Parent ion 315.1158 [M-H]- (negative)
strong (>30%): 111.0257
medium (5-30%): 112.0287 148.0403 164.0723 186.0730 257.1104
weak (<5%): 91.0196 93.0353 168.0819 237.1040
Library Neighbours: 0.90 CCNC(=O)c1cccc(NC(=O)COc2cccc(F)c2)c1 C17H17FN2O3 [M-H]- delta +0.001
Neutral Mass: 316.1223
Formula: C17H17FN2O3
Name: N-ethyl-3-[2-(2-fluorophenoxy)acetamido]benzamide
Smiles: CCNC(=O)c1cccc(NC(=O)COc2ccccc2F)c1
Instrument: Bruker timsTOF Pro 2
Collision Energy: 40 eV
Ccs: 179.8
